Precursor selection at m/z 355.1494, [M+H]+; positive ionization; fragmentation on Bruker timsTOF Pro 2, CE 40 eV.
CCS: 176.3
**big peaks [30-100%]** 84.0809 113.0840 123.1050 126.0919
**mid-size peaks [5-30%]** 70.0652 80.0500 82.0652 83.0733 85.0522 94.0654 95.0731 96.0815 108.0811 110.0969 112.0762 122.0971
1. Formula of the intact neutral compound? C17H23FN2O3S
2. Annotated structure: CC(=O)N(CC1CCCN1S(=O)(=O)c1ccc(C)cc1F)C1CC1
